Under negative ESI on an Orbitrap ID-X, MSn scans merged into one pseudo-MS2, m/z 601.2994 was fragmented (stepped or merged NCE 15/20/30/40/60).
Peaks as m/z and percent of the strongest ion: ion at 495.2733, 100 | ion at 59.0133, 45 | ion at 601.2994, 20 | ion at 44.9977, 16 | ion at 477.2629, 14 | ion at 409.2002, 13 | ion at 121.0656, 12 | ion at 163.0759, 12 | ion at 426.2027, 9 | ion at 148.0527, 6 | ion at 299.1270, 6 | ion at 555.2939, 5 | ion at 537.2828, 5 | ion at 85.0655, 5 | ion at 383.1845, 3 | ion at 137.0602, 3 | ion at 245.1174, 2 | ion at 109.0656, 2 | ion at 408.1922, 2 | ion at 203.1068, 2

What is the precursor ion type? [M+HCOO]-
Candidate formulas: C28H45F5O3S (+0.4 ppm), C19H45ClF3N8O3P (+3.4 ppm), C32H44O8 (-4.4 ppm); 139 CHNOPSFCl formulas within 5 ppm
From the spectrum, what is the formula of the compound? C32H44O8
Precursor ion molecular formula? C33H45O10-
Fingerprint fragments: 59.0133 = acetate or sugar cross-ring ion
Metabolite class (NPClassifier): Terpenoids / Triterpenoids / Cucurbitane triterpenoids
Canonical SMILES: CC(=O)OC(C)(C)C=CC(=O)C(C)(O)C1C(O)CC2(C)C3CC=C4C(C=C(O)C(=O)C4(C)C)C3(C)C(=O)CC12C
Assigned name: Cucurbitacin E
Which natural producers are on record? Ecballium elaterium, Wilbrandia ebracteata, Iberis amara and 11 more
